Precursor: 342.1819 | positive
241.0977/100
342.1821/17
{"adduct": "[M+H]+", "formula": "C19H23N3O3", "fragments": "241.0977 C14H13N2O2+", "smiles": "n1(C2CC2)c(CCC(=O)N2CCOC(C)C2)nc2ccccc2c1=O", "instrument": "Bruker timsTOF Pro 2", "collision_energy": "20 eV", "ccs": "184.7"}
